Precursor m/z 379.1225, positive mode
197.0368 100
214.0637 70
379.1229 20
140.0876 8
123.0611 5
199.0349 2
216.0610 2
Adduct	[M+H]+
Neutral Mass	378.1146
Formula	C19H20ClFN2O3
Precursor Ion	C19H21ClFN2O3+
Smiles	Clc1cc(CCNC(=O)NCCc2ccc(F)cc2)cc2c1OCCO2
Instrument	Bruker timsTOF Pro 2
Collision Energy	20 eV
Ccs	181.0
